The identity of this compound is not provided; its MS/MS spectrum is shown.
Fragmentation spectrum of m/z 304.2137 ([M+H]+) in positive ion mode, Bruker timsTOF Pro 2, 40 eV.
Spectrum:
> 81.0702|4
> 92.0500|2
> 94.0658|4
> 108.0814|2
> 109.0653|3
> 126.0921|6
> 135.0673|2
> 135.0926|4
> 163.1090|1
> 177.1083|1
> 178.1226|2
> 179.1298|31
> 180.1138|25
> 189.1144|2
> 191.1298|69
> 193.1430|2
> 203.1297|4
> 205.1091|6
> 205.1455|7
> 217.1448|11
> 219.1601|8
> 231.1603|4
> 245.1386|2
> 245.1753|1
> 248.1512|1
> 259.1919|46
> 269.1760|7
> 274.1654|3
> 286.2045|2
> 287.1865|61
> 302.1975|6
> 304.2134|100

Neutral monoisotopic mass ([M+H]+): 304.2137 - 1.0073 = 303.2064 Da
8 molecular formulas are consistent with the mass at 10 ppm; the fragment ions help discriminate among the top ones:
C16H25N5O +1.7 ppm, 98%
C13H26FN5O2 -2.1 ppm, 56%
C14H30N3O2P -3.8 ppm, 89%
C15H30ClN3O -4.3 ppm, 83%
C15H29NO5 +6.1 ppm, 83%
C14H30N3O2P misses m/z 193.1430; C16H25N5O gets it as C10H17N4+.
Fragment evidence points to C16H25N5O; deviation +1.7 ppm, 7 rings plus double bonds.
Main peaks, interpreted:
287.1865 C16H23N4O+, loss of ammonia (H3N)
269.1760 C16H21N4+, loss of H5NO
259.1919 C15H23N4+, loss of formamide (or NH3 + CO) (CH3NO)
219.1601 C12H19N4+, loss of C4H7NO
217.1448 C12H17N4+, loss of C4H9NO
205.1455 C11H17N4+, loss of C5H9NO
191.1298 C10H15N4+, loss of C6H11NO
179.1298 C9H15N4+, loss of C7H11NO
126.0921 C7H12NO+, loss of C9H14N4
Structural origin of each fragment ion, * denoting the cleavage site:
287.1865 *C(=O)C1CCC(C)N(c2cc(N3CCCCC3)ncn2)C1
259.1919 *C1CCC(C)N(c2cc(N3CCCCC3)ncn2)C1
205.1455 *C(C)N(*)c1cc(N2CCCCC2)ncn1
191.1298 *CN(*)c1cc(N2CCCCC2)ncn1
Pretty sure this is CC1CCC(C(N)=O)CN1c1cc(N2CCCCC2)ncn1 - formula checks out as C16H25N5O.
